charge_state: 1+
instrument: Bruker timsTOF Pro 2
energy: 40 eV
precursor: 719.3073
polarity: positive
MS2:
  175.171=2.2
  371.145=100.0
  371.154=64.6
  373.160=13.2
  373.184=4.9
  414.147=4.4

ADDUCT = [2M+Na]+
FORMULA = C20H20N4O2
RDBE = 13
